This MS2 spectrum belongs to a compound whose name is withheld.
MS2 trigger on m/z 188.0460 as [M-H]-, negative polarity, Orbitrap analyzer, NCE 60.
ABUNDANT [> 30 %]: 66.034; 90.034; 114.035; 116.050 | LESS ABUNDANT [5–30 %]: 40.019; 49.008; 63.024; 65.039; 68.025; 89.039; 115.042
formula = C9H7N3O2
smiles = O=C(O)c1ccc(-n2ccnn2)cc1
